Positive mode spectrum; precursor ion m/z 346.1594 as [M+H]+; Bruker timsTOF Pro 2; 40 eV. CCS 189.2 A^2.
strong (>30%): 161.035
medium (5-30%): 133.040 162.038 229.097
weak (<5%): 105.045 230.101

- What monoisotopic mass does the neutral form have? 345.1511
- Which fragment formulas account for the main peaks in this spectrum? 229.097 C13H13N2O2+; 161.035 C8H5N2O2+; 133.040 C7H5N2O+
- Any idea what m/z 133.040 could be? C7H5N2O+
- What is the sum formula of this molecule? C18H23N3O2S
- Enter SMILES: O=C(c1ccc2c(c1)[nH]c(=O)n2C1CCCC1)N1CCCSCC1
